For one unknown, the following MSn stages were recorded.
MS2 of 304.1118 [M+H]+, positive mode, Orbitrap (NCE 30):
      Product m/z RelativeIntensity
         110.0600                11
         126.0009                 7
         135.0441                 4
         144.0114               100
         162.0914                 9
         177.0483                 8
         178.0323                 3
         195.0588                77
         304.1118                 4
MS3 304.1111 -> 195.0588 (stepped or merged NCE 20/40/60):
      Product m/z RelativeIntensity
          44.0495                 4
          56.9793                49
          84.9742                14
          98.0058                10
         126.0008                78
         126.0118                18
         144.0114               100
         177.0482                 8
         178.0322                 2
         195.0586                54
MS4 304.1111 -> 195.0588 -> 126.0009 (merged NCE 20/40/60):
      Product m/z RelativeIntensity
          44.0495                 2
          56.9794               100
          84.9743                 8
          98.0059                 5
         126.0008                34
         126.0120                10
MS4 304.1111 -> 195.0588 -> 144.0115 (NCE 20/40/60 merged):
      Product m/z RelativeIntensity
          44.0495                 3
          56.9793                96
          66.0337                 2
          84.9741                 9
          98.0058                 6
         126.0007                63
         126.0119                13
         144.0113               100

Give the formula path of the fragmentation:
C15H18N3O2S+ -(C6H7NO)-> C9H11N2OS+ -(C4H7N)-> C5H4NOS+
MolecularFormula: C15H17N3O2S
What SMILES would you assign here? Cc1ccc(OC2CCN(C(=O)c3csc(C)n3)C2)nc1
